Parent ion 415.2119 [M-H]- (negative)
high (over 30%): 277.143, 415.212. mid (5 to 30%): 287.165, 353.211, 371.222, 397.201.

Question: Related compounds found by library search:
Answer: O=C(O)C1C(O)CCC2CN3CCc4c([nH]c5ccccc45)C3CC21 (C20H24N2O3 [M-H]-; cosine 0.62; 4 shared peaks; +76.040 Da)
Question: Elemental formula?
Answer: C24H32O6
Question: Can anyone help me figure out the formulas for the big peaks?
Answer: 371.222 C23H31O4-; 353.211 C23H29O3-; 277.143 C16H21O4-
Question: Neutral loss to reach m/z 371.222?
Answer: CO2
Question: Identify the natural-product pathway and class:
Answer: Terpenoids / Steroids
Question: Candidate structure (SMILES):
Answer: OC1C(=O)C2C(CCC3CC(O)CCC32C)C2(O)CCC(c3ccc(=O)oc3)C12C
Question: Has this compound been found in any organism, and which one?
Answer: Bufo gargarizans, Bufo bufo
Question: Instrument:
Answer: Orbitrap ID-X
Question: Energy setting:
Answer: merged NCE 20/45/60
